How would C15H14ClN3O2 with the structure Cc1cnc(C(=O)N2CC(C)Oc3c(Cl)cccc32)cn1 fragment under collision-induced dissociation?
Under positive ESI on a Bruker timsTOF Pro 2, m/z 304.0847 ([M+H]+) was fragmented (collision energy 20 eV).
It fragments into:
121.040;100  93.045;73  304.085;42  268.108;10  286.074;5  111.056;3  139.051;3  182.037;2
CCS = 168.8
